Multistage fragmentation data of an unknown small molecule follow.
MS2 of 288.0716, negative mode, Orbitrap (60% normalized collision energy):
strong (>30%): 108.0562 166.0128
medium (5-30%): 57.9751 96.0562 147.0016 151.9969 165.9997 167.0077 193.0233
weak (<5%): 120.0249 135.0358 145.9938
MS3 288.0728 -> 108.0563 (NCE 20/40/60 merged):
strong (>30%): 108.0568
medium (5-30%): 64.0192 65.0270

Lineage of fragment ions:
C13H11FN5S- -(C8H5FN2S)-> C5H6N3-
adduct	[M-H]-
formula	C13H12FN5S
smiles	Cc1nc(C2CN(c3nc4cccc(F)c4s3)C2)n[nH]1
